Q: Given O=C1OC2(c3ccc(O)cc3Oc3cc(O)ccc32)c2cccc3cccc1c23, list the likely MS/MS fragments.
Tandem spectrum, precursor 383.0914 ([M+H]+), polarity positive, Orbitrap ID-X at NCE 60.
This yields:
strong (>30%): 309.092 [C22H13O2+] 321.092 [C23H13O2+] 337.087 [C23H13O3+] 339.103 [C23H15O3+] 383.093 [C24H15O5+]
medium (5-30%): 155.049 [C11H7O+] 281.097 308.085 [C22H12O2+]
